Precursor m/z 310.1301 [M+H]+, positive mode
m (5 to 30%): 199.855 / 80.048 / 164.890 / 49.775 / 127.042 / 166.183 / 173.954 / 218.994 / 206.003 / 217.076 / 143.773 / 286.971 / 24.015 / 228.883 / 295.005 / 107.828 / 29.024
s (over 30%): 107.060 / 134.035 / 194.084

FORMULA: C16H15N5O2
GROUPS: amide; pyridine
SMILES: C=CCC(NC(=O)c1ccc2n[nH]c(=O)n2c1)c1ccncc1
INSTRUMENT: Bruker timsTOF Pro 2
COLLISION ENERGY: 60 eV
CCS: 208.2
